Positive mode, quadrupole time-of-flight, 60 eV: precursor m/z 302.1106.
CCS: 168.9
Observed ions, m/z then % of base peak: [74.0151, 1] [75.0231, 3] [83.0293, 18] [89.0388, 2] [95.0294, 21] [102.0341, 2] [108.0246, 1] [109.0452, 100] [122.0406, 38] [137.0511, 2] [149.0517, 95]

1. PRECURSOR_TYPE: [M+H]+
2. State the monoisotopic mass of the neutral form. 301.1027
3. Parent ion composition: C16H14F2N3O+
4. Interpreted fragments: 122.0406 C7H5FN+, 109.0452 C7H6F+, 95.0294 C6H4F+, 75.0231 C6H3+
5. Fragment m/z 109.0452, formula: C7H6F+
6. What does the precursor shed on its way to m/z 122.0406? C9H9FN2O
7. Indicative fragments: 109.0452 = fluorobenzyl
8. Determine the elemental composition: C16H13F2N3O
9. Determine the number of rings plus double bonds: 11
10. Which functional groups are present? amide; benzene ring; imidazole; aryl fluoride
11. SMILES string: O=C(Cc1ccccc1F)NCc1nc2cc(F)ccc2[nH]1
